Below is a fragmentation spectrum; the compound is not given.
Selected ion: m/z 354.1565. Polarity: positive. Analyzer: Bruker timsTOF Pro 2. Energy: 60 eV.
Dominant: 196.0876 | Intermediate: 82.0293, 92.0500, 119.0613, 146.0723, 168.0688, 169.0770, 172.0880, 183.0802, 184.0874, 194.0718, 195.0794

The [M+H]+ assignment implies a neutral mass of 354.1565 - 1.0073 = 353.1492 Da.
53 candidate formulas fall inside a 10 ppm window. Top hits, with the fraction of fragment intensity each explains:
C18H19N5O3 +1.2 ppm, 100%
C12H20N9O2P +4.2 ppm, 96%
C16H16FN9 -5.8 ppm, 98%
Explained-intensity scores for C18H19N5O3 and C16H16FN9 are indistinguishable; the molecular formula is C18H19N5O3 (+1.2 ppm, RDBE 12).
Working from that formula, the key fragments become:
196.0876 C12H10N3+, loss of C6H10N2O3
194.0718 C12H8N3+, loss of C6H12N2O3
184.0874 C11H10N3+, loss of C7H10N2O3
172.0880 C10H10N3+, loss of C8H10N2O3
169.0770 C11H9N2+, loss of C7H11N3O3
146.0723 C8H8N3+, loss of C10H12N2O3
119.0613 C7H7N2+, loss of C11H13N3O3
Cleavage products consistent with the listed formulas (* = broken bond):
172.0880 *CC(*)c1nc(-c2cccnc2)c[nH]1
146.0723 *c1nc(-c2cccnc2)c[nH]1
This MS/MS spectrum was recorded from COC1CC(c2nc(-c3cccnc3)c[nH]2)N(C(=O)Cc2ccon2)C1, which has the formula C18H19N5O3.
